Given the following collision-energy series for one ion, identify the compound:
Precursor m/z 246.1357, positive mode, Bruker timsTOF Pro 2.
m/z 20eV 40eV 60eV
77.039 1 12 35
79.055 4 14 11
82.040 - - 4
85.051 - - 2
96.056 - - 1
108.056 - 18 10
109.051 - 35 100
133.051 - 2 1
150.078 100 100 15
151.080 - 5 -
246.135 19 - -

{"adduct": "[M+H]+", "fragments": "150.078 C6H8N5+, 79.055 C6H7+, 77.039 C6H5+", "formula": "C12H15N5O", "smiles": "C1C(CO)C=CC1Nc1cc(C)nc2ncnn12"}
